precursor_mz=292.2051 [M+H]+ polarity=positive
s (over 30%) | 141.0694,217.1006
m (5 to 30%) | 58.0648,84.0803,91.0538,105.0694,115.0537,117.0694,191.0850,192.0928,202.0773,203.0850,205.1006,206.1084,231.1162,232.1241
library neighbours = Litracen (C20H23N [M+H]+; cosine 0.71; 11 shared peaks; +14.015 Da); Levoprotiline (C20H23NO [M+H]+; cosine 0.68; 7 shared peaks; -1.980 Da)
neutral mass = 291.1987
candidate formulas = C13H29N3O2S (-0.8 ppm), C11H23F2N7 (-1.6 ppm), C21H25N (-3.0 ppm); 4 CHNOPSFCl formulas within 5 ppm
formula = C21H25N
diagnostic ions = 58.0648 = dimethyliminium
name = Melitracen
smiles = CN(C)CCC=C1c2ccccc2C(C)(C)c2ccccc21
instrument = Orbitrap ID-X
collision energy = 60% (normalized)
